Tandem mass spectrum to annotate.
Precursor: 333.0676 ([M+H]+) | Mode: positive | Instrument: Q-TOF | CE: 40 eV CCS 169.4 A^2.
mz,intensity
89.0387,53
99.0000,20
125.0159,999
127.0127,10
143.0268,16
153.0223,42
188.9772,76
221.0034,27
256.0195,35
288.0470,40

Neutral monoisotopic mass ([M+H]+): 333.0676 - 1.0073 = 332.0603 Da
Formula: C13H17ClN2O4S, +1.7 ppm, RDBE 6 (one of 102 candidates at 10 ppm).
Sub-formulas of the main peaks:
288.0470 C12H15ClNO3S+, loss of formamide (or NH3 + CO) (CH3NO)
256.0195 C11H11ClNO2S+, loss of C2H7NO2
188.9772 C7H6ClO2S+, loss of C6H12N2O2
125.0159 C7H6Cl+, loss of C6H12N2O4S; chlorobenzyl
89.0387 C7H5+, loss of C6H13ClN2O4S
Explained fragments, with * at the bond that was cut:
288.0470 *C1CC(OC)CN1S(=O)(=O)c1cc(Cl)ccc1C
256.0195 *C1CC(*)N(S(=O)(=O)c2cc(Cl)ccc2C)C1
188.9772 *S(=O)(=O)c1cc(Cl)ccc1C
125.0159 *c1cc(Cl)ccc1C
Confirmed: COC1CC(C(N)=O)N(S(=O)(=O)c2cc(Cl)ccc2C)C1 (C13H17ClN2O4S).
